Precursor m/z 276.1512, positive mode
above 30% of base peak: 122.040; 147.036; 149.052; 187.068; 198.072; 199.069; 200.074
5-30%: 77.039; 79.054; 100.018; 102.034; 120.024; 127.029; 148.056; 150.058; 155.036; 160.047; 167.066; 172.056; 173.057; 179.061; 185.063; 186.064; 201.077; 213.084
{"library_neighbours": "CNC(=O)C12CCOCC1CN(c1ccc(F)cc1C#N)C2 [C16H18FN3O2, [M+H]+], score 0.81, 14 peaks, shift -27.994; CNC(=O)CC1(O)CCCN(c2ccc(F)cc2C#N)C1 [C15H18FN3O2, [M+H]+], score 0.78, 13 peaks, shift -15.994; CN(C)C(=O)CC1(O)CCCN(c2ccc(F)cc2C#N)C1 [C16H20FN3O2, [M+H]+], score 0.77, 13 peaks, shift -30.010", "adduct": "[M+H]+", "formula": "C15H18FN3O", "smiles": "C(C(N)=O)C1CCCN(c2cccc(F)c2C#N)CC1", "instrument": "Bruker timsTOF Pro 2", "collision_energy": "60 eV", "ccs": "158.9"}
